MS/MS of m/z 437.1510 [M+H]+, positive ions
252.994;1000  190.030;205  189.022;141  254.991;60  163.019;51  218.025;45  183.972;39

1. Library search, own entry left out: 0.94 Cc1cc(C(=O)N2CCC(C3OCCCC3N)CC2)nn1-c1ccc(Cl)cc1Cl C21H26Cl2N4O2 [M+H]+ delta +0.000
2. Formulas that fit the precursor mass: C21H26Cl2N4O2 (+1.0 ppm), C14H22F2N8O4S (-3.6 ppm), C18H30FN2O3PS2 (+4.1 ppm), C11H23ClF2N8O6 (+9.2 ppm); 240 CHNOPSFCl formulas within 10 ppm
3. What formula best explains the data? C21H26Cl2N4O2
4. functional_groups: amide; primary amine; benzene ring; piperidine; pyrazole; aryl chloride
5. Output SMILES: Cc1cc(C(=O)N2CCC(C3OCCCC3N)CC2)nn1-c1ccc(Cl)c(Cl)c1
6. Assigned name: 2-{1-[1-(3,4-dichlorophenyl)-5-methyl-1H-pyrazole-3-carbonyl]piperidin-4-yl}oxan-3-amine
7. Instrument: Bruker timsTOF Pro 2
8. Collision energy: 60 eV
9. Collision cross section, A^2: 212.2
